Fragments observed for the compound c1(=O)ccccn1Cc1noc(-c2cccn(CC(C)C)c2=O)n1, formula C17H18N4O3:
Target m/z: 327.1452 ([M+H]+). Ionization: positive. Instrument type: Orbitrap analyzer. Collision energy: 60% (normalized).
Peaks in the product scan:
strong (>30%): 140.034 80.049 96.044 122.023 121.039 57.070
medium (5-30%): 112.039 196.096 93.044
weak (<5%): 78.033 53.038 41.038 108.044 94.028 178.086 105.044 84.044 68.049
